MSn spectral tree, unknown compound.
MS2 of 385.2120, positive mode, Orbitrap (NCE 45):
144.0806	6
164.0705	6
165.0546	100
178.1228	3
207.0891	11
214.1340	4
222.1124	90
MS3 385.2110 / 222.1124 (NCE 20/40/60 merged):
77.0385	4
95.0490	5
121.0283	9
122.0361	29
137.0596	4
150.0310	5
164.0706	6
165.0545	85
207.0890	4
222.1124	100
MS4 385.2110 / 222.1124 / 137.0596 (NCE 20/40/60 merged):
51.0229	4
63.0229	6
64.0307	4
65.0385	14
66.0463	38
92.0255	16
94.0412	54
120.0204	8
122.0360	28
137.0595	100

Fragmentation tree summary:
C22H29N2O4+, minus C10H13NO gives C12H16NO3+, minus C4H7NO gives C8H9O2+
1. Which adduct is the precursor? [M+H]+
2. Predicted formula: C22H28N2O4
3. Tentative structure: O(C)c1cccc(C(=O)NCCCN2CCOC(c3ccccc3)C2)c1OC
